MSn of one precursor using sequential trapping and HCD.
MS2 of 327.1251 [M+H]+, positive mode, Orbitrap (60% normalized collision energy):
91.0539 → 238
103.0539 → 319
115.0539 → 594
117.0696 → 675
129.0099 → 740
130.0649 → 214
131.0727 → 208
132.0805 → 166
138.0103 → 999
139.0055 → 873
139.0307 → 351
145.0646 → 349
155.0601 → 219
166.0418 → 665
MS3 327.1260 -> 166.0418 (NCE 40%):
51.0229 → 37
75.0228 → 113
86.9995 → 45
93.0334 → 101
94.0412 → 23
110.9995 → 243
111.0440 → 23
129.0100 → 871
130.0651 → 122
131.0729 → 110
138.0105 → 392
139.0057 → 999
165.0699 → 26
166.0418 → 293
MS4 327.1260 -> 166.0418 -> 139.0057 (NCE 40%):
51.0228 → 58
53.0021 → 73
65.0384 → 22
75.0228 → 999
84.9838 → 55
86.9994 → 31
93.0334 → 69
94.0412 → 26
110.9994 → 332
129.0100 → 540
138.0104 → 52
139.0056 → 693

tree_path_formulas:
C19H20ClN2O+ -(C10H11NO)-> C9H9ClN+
1. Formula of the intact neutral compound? C19H19ClN2O
2. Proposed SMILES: C1(c2ccccc2)CC1C(=O)NN=C(CC)c1cccc(Cl)c1
